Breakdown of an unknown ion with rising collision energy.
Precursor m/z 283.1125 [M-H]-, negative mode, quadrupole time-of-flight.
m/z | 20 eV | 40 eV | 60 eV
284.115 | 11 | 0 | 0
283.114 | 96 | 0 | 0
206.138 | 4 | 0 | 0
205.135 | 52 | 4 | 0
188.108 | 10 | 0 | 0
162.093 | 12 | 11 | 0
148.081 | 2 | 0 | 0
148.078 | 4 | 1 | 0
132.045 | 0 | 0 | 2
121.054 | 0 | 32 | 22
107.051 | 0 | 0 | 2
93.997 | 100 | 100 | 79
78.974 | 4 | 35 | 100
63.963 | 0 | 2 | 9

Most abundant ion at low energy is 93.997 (CH4NO2S-); at high energy it is 78.974 (HNO2S-).
FRAGMENTS: 205.135 C12H17N2O-, 188.108 C12H14NO-, 162.093 C10H12NO-, 121.054 C7H7NO-, 93.997 CH4NO2S-, 78.974 HNO2S-
FORMULA: C13H20N2O3S
SMILES: C(CN1CC(C)Oc2cc(C)ccc21)NS(C)(=O)=O
